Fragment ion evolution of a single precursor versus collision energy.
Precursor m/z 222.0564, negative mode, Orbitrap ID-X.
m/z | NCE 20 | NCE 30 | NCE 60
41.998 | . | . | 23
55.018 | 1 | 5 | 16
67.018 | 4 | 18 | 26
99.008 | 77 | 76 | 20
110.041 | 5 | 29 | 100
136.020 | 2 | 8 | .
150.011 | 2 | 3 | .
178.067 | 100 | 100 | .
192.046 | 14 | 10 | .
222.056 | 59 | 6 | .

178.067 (C10H9FNO-) rules the low-energy spectrum, and 110.041 (C6H5FN-) rules the high-energy one.
Adduct: [M-H]-
Formula: C11H10FNO3
Smiles: O=C(O)C1CC(=O)N(c2ccc(F)cc2)C1
